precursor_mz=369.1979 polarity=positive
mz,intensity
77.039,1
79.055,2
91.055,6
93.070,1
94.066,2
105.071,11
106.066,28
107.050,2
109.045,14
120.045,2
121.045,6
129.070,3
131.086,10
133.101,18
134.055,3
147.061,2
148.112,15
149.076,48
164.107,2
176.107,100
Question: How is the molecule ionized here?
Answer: [M+H]+
Question: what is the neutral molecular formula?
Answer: C22H25FN2O2
Question: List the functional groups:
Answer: amide; benzene ring; aryl fluoride
Question: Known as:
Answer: 1-(3-fluorophenyl)-N-{[3-(2-methylpropanamido)phenyl]methyl}cyclobutane-1-carboxamide
Question: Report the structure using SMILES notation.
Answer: c1ccc(NC(=O)C(C)C)cc1CNC(=O)C1(c2cccc(F)c2)CCC1
Question: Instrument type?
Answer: Bruker timsTOF Pro 2
Question: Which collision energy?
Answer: 40 eV
Question: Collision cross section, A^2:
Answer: 187.2
